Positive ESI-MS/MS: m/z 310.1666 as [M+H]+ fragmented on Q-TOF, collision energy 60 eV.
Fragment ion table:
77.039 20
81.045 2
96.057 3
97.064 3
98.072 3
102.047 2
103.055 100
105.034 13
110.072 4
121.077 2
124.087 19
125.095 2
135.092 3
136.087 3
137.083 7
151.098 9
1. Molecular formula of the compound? C17H19N5O
2. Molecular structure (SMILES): CCc1nnc2n1CCN(Cc1ncc(-c3ccccc3)o1)C2
